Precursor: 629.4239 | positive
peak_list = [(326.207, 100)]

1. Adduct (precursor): [2M+Na]+
2. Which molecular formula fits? C15H25N7
3. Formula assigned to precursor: C30H50N14Na+
4. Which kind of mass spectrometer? Bruker timsTOF Pro 2
5. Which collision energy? 40 eV
6. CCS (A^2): 253.2
